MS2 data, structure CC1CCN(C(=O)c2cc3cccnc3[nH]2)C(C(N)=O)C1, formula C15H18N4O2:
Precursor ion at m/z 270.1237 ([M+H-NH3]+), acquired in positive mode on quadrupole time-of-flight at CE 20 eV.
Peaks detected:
# abundant, > 30 %
145.0401, 242.1292, 270.1241
# less abundant, 5–30 %
98.0967
